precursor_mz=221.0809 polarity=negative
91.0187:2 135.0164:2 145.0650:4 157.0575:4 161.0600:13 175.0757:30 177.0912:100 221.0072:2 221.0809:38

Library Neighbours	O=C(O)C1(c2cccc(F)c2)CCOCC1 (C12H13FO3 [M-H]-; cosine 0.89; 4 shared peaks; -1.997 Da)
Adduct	[M-H]-
Candidate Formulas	C6H15N4O3P (0.0 ppm), C7H15ClN4O2 (-0.8 ppm), C13H15FS (+1.5 ppm), C10H16F2OS (-3.7 ppm), C12H14O4 (-4.6 ppm)
Formula	C12H14O4
Precursor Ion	C12H13O4-
Smiles	O=C(O)C1(c2ccc(O)cc2)CCOCC1
Instrument	Orbitrap ID-X
Collision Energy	NCE 15
